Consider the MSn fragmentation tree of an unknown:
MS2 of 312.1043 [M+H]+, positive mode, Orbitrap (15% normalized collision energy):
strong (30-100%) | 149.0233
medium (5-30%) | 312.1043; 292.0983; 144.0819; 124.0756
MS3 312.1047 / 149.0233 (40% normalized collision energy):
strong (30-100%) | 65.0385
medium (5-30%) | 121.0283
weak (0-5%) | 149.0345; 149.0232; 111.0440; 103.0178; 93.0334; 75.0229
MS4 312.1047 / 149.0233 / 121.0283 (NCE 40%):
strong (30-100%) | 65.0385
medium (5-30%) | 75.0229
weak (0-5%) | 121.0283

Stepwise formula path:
C15H16F2NO4+, minus C7H11F2NO gives C8H5O3+, minus CO gives C7H5O2+
So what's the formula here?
C15H15F2NO4
Top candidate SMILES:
O=C(O)c1cccc(C(=O)NCC23OCCCC2C3(F)F)c1
